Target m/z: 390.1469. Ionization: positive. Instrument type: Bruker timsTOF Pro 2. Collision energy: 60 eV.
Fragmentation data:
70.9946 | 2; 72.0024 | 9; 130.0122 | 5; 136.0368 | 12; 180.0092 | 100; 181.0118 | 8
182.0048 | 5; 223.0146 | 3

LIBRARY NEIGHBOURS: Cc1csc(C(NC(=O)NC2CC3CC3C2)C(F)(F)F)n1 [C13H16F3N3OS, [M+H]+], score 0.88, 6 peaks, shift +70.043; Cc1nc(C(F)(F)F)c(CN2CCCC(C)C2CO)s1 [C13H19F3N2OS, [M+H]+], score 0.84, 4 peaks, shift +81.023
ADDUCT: [M+H]+
FORMULA: C17H22F3N3O2S
FRAGMENTS: 223.0146 C7H6F3N2OS+, 180.0092 C6H5F3NS+
GROUPS: urea, thiazole, trifluoromethyl
SMILES: Cc1csc(C(NC(=O)N2CC3(CCOCC3)C2C2CC2)C(F)(F)F)n1
NAME: 1-cyclopropyl-N-[2,2,2-trifluoro-1-(4-methyl-1,3-thiazol-2-yl)ethyl]-7-oxa-2-azaspiro[3.5]nonane-2-carboxamide
